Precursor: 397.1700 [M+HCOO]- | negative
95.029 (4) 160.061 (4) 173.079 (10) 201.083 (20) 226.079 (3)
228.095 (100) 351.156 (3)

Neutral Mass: 352.1699
Candidate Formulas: C14H29ClN4O2S (+5.2 ppm), C20H21FN4O (+5.3 ppm), C16H26F2O6 (+5.8 ppm); 50 CHNOPSFCl formulas within 10 ppm
Formula: C20H21FN4O
Fragments: 228.095 C13H11FN3-; 201.083 C12H10FN2-; 95.029 C6H4F-
Smiles: O=C(NC1CC=CCC1)N1CCc2nnc(-c3cccc(F)c3)cc2C1
Instrument: Bruker timsTOF Pro 2
Collision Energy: 40 eV
Ccs: 199.4
